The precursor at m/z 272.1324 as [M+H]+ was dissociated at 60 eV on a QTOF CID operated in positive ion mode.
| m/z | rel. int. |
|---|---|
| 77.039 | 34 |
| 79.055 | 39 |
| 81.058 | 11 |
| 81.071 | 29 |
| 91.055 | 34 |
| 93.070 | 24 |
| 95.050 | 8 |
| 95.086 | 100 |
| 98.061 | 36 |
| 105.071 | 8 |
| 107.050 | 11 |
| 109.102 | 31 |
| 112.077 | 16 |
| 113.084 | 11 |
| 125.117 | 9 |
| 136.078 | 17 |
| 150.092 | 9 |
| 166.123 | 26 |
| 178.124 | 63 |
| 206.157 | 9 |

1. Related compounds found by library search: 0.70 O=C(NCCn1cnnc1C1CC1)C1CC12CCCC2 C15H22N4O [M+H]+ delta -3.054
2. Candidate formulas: C13H21NO3S (+3.4 ppm), C9H20F2N3O2P (-3.7 ppm), C11H18FN5S (-5.8 ppm); 15 CHNOPSFCl formulas within 10 ppm
3. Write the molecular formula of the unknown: C13H21NO3S
4. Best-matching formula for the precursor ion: C13H22NO3S+
5. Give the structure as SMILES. CN(C(=O)CC1CC2CCC1C2)C1CS(=O)(=O)C1
